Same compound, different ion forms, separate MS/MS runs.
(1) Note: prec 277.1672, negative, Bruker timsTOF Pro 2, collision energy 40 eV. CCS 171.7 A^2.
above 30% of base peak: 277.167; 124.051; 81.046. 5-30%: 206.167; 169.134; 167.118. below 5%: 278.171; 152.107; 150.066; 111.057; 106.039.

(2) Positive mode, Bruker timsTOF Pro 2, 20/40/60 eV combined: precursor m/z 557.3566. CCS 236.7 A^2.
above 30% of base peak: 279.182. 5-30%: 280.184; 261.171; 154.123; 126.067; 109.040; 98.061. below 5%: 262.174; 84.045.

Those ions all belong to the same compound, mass 278.1745 from 277.1672 as [M-H]-, 278.1747 from 557.3566 as [2M+H]+.
{"formula": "C14H22N4O2", "fragments": "from the [M-H]- precursor, 206.167 C12H20N3-; 169.134 C9H17N2O-; 167.118 C9H15N2O-; 124.051 C5H6N3O-; 81.046 C4H5N2-", "smiles": "Cc1c[nH]nc1C(=O)NC1CCC(=O)NC1C(C)(C)C", "name": "N-[(2S,3R)-2-tert-butyl-6-oxopiperidin-3-yl]-4-methyl-1H-pyrazole-3-carboxamide"}
